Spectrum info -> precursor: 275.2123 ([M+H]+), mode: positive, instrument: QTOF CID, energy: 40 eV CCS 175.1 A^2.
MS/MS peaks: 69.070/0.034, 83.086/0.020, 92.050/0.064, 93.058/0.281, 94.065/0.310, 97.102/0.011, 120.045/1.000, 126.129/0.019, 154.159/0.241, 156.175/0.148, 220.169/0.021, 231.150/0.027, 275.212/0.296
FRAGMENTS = 156.175 C10H22N+; 154.159 C10H20N+; 120.045 C7H6NO+; 94.065 C6H8N+; 93.058 C6H7N+
FORMULA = C17H26N2O
SMILES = CCC1(CC)CCCN(C(=O)Cc2cccnc2)CC1
